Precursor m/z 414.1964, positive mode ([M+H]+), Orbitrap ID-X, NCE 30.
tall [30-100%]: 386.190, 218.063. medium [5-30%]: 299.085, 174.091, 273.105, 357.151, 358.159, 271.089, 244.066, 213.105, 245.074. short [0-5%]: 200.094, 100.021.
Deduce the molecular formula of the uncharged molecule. C21H27N5O2S
Which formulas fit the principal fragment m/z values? 213.105 C10H17N2OS+; 100.021 C4H6NS+
SMILES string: CCOc1ccc(-n2nnc(-c3nc(C)c(C(=O)NCCC(C)C)s3)c2C)cc1
